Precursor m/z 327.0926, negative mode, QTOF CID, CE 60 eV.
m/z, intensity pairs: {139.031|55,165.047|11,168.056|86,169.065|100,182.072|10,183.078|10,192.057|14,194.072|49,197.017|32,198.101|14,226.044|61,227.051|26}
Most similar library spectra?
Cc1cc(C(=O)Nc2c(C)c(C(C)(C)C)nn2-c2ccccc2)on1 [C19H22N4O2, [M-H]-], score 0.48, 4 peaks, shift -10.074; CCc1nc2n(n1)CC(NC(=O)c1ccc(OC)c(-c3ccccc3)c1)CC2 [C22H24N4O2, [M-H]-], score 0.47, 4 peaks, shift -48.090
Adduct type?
[M-H]-
Candidate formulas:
C16H16N4O2S (+1.5 ppm), C11H17ClN8S (+4.1 ppm), C15H20O6S (+5.5 ppm); 72 CHNOPSFCl formulas within 10 ppm
Suggest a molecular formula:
C16H16N4O2S
Identify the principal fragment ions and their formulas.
182.072 C11H8N3-, 168.056 C10H6N3-
Putative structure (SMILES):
CCC(C)n1ncc2c(C(=O)O)cc(C=Cc3nccs3)nc21
